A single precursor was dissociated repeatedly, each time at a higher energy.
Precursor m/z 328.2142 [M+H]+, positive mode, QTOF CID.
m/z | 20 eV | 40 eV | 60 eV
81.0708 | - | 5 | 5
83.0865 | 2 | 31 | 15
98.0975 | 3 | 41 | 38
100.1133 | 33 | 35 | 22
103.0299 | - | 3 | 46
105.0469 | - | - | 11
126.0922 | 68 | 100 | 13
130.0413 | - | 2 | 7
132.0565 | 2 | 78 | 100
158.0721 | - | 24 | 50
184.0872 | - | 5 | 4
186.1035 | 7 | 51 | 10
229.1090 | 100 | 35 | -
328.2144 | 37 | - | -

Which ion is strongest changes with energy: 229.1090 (C12H13N4O+) at the low end, 132.0565 (C7H6N3+) at the high end.
Q: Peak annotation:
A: 229.1090 C12H13N4O+; 186.1035 C11H12N3+; 158.0721 C9H8N3+; 132.0565 C7H6N3+; 126.0922 C7H12NO+; 105.0469 C6H5N2+; 103.0299 C6H3N2+; 100.1133 C6H14N+
Q: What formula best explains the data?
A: C18H25N5O
Q: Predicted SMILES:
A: N#Cc1ccc(N2CCC(NC(=O)N3CCCCCC3)CC2)nc1
